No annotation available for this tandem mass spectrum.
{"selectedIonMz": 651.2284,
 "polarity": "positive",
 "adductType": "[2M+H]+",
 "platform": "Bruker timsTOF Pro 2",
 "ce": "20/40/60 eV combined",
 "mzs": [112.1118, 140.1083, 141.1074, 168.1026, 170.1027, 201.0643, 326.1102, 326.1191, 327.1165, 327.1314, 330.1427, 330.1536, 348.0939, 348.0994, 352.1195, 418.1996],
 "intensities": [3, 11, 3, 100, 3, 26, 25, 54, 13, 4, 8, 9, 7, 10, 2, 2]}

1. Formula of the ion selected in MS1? C28H39N6O8S2+
2. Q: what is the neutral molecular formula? C14H19N3O4S
3. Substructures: carboxylic acid, amide, lactam, thiazole
4. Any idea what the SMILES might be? O=C(O)Cc1csc(NC(=O)CN2CCCCCCC2=O)n1
